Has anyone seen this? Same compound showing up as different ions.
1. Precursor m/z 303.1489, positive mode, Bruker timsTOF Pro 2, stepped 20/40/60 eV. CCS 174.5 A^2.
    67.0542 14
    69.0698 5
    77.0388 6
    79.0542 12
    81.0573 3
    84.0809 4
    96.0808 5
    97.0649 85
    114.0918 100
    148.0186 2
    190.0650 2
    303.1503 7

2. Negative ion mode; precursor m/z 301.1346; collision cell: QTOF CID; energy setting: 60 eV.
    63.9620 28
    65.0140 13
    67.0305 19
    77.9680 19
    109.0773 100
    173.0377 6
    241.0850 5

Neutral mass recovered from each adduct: 302.1416 from 303.1489 as [M+H]+; 302.1419 from 301.1346 as [M-H]-.
{"formula": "C12H22N4O3S", "fragments": "from the [M+H]+ precursor, 114.0918 C6H12NO+, 97.0649 C6H9O+, 79.0542 C6H7+, 77.0388 C6H5+, 67.0542 C5H7+", "smiles": "CC(C)n1cc(S(=O)(=O)NC2(CN)CCOCC2)cn1", "name": "N-[4-(aminomethyl)oxan-4-yl]-1-(propan-2-yl)-1H-pyrazole-4-sulfonamide"}
